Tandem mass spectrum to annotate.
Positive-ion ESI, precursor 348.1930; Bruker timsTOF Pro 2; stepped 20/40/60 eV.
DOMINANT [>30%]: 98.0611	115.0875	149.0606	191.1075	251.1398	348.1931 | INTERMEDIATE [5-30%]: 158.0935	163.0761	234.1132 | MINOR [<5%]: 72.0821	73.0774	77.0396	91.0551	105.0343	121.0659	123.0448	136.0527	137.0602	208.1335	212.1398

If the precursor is [M+H]+, then M = 348.1930 - 1.0073 = 347.1857 Da.
At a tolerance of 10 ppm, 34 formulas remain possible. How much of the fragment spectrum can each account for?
C11H25N9O2S +1.5 ppm, 100%
C18H25N3O4 +3.5 ppm, 100%
C16H22FN7O -3.6 ppm, 100%
Fragment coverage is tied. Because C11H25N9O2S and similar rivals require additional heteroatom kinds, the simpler C18H25N3O4 is chosen (+3.5 ppm; RDBE 8).
Formulas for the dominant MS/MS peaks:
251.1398 C13H19N2O3+, loss of C5H7NO
234.1132 C13H16NO3+, loss of C5H10N2O
191.1075 C12H15O2+, loss of C6H11N3O2
163.0761 C10H11O2+, loss of C8H15N3O2
149.0606 C9H9O2+, loss of C9H17N3O2
115.0875 C5H11N2O+, loss of C13H15NO3
98.0611 C5H8NO+, loss of C13H18N2O3
Substructure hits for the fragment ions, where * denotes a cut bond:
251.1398 *NC(=O)NCC(C)(C)c1ccc2c(c1)OCCO2
234.1132 *C(=O)NCC(C)(C)c1ccc2c(c1)OCCO2
191.1075 *CC(C)(C)c1ccc2c(c1)OCCO2
115.0875 *NC1CC(=O)N(C)C1
Pretty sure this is 1-[2-(2,3-dihydro-1,4-benzodioxin-6-yl)-2-methylpropyl]-3-[(3S)-1-methyl-5-oxopyrrolidin-3-yl]urea, C18H25N3O4, SMILES CN1CC(NC(=O)NCC(C)(C)c2ccc3c(c2)OCCO3)CC1=O.
